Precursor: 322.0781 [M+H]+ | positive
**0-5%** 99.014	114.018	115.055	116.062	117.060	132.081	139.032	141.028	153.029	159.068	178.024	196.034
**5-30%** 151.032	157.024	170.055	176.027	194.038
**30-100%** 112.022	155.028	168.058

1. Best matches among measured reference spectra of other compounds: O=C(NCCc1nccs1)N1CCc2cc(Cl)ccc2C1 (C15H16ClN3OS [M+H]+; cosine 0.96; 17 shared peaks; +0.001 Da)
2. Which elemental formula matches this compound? C15H16ClN3OS
3. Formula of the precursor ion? C15H17ClN3OS+
4. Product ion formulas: 194.038 C8H8N3OS+; 176.027 C10H7ClN+; 168.058 C9H11ClN+; 155.028 C6H7N2OS+; 151.032 C9H8Cl+; 116.062 C9H8+; 115.055 C9H7+; 112.022 C5H6NS+
5. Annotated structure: O=C(NCCc1nccs1)N1CCc2c(Cl)cccc2C1
6. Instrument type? Bruker timsTOF Pro 2
7. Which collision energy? 40 eV
8. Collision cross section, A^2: 175.1
